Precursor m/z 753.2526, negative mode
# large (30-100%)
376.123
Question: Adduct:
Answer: [2M-H]-
Question: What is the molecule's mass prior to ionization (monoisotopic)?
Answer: 377.1297
Question: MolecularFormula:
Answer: C19H23NO5S
Question: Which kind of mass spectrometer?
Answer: Bruker timsTOF Pro 2
Question: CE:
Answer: 20 eV
Question: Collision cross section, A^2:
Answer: 255.0
